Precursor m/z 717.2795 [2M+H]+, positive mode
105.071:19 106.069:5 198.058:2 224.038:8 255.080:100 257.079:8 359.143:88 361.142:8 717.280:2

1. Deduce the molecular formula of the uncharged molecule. C19H22N2O3S
2. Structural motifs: amide; aniline nitrogen; sulfonamide; benzene ring
3. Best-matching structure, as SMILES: CC(c1ccccc1)N(C)C(=O)c1ccc(N2CCCS2(=O)=O)cc1
4. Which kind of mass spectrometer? Bruker timsTOF Pro 2
5. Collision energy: 20/40/60 eV combined
6. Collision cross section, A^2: 262.6
